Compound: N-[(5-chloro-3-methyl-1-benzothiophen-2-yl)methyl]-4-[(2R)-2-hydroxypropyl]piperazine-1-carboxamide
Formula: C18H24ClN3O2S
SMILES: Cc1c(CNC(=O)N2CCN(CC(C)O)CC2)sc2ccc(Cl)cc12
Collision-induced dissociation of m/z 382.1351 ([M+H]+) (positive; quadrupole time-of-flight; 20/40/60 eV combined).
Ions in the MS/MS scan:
strong (>30%): 145.1341 [C7H17N2O+]
medium (5-30%): 98.0967 [C6H12N+] 127.1235 [C7H15N2+] 160.0345 [C10H8S+] 195.0034 [C10H8ClS+]
weak (<5%): 72.0805 [C4H10N+] 84.0680 [C4H8N2+] 84.0806 [C5H10N+] 171.1132 [C8H15N2O2+]
Collision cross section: 183.7
